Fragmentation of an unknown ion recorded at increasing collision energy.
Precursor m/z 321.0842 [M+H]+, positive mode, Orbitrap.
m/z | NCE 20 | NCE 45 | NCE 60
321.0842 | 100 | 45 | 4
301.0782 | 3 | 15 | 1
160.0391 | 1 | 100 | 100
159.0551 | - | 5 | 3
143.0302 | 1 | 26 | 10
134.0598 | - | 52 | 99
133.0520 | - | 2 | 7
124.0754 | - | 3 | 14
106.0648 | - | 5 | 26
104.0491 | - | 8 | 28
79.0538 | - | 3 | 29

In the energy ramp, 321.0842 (C16H12F3N2O2+) starts as the base peak and 160.0391 (C9H6NO2+) ends as it.
Question: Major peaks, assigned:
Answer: 301.0782 C16H11F2N2O2+, 160.0391 C9H6NO2+, 134.0598 C8H8NO+, 106.0648 C7H8N+, 104.0491 C7H6N+, 79.0538 C6H7+
Question: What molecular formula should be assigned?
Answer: C16H11F3N2O2
Question: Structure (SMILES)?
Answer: Cc1ccc2oc(C(=O)Nc3ccc(C(F)(F)F)cc3)cc2n1
